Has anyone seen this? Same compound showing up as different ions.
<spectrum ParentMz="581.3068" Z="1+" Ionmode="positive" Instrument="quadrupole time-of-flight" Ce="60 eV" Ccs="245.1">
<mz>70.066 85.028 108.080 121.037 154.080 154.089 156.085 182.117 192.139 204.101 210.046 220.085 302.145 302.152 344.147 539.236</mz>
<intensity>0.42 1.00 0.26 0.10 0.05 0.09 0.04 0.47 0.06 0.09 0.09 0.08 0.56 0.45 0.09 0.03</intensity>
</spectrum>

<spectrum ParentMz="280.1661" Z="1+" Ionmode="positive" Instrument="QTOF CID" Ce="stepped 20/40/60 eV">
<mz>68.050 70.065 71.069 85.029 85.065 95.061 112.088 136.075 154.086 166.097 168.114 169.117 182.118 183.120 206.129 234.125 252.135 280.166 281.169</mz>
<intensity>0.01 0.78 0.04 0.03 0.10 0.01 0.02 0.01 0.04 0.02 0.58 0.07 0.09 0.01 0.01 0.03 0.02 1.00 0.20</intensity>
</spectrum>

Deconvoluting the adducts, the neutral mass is 279.1588 from 581.3068 as [2M+Na]+, 279.1588 from 280.1661 as [M+H]+.
{"formula": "C14H21N3O3", "fragments": "from the [2M+Na]+ precursor, 182.117 C10H16NO2+, 121.037 C4H6N2NaO+, 108.080 C7H10N+, 85.028 C4H5O2+, 70.066 C4H8N+", "smiles": "C1C(OCC)C1C(=O)N1CCCC1c1noc(CC)n1"}
